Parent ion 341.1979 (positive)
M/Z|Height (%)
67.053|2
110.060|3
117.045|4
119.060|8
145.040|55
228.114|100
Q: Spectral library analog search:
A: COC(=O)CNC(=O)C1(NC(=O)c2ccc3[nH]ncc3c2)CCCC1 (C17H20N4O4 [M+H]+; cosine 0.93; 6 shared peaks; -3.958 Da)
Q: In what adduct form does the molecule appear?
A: [M+H]+
Q: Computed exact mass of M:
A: 340.1899
Q: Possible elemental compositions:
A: C16H33FO2S2 (+0.1 ppm), C19H24N4O2 (+2.1 ppm), C9H25FN10OS (-3.3 ppm), C12H29FN6S2 (+8.0 ppm), C17H23F3N4 (+9.2 ppm); 39 CHNOPSFCl formulas within 10 ppm
Q: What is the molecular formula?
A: C19H24N4O2
Q: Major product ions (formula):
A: 228.114 C13H14N3O+, 145.040 C8H5N2O+, 119.060 C7H7N2+, 117.045 C7H5N2+
Q: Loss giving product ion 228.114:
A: C6H11NO
Q: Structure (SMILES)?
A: CC(NC(=O)C1(NC(=O)c2ccc3[nH]ncc3c2)CCCC1)C1CC1
Q: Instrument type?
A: Bruker timsTOF Pro 2
Q: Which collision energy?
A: 40 eV
Q: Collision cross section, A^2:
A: 200.7
